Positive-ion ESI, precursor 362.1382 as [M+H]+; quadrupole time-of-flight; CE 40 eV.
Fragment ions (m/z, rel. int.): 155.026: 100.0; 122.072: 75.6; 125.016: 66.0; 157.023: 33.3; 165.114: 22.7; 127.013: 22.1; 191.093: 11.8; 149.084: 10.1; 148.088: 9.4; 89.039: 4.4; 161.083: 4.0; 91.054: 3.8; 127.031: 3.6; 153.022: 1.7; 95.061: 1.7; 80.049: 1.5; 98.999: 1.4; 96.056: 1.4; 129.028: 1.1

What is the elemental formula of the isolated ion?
C17H21ClN5O2+
Propose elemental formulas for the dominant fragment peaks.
155.026 C8H8ClO+; 125.016 C7H6Cl+; 122.072 C6H8N3+
Any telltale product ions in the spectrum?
125.016 = chlorobenzyl; 91.054 = benzyl/tropylium
Top-ranked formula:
C17H20ClN5O2
What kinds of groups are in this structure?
methoxy; aniline nitrogen; urea; benzene ring; piperazine; pyrimidine; aryl chloride
Proposed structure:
COc1cc(Cl)ccc1CNC(=O)N1CCN(c2ncccn2)CC1
